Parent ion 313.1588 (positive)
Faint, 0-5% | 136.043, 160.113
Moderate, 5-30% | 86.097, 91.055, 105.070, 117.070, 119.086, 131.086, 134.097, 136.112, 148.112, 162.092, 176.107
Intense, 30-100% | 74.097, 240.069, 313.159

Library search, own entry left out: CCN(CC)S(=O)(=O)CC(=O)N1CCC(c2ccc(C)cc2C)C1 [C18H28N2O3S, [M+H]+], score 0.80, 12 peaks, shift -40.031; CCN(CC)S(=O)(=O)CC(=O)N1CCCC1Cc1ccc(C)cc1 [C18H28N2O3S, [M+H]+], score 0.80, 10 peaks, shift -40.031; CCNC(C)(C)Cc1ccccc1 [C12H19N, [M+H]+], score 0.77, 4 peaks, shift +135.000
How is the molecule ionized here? [M+H]+
Which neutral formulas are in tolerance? C15H24N2O3S (+2.4 ppm), C12H22F2N2O5 (+5.9 ppm), C12H28N2O3S2 (-8.4 ppm); 34 CHNOPSFCl formulas within 10 ppm
So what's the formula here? C15H24N2O3S
Fragment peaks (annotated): 240.069 C11H14NO3S+, 176.107 C11H14NO+, 136.112 C9H14N+, 105.070 C8H9+, 74.097 C4H12N+
Inferred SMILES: c1ccccc1CCCNC(=O)CS(=O)(=O)N(CC)CC
Instrument: Bruker timsTOF Pro 2
Collision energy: 20 eV
Collision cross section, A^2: 168.3
